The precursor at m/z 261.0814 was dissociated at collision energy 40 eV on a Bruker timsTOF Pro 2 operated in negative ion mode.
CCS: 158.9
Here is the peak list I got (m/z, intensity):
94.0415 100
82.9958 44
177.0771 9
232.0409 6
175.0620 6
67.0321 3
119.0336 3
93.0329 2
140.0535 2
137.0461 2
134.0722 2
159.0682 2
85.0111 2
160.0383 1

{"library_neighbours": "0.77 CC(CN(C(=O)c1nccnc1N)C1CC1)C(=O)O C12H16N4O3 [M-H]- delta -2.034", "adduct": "[M-H]-", "formula": "C12H14N4OS", "smiles": "CCC(NC(=O)c1cncnc1N)c1cccs1"}
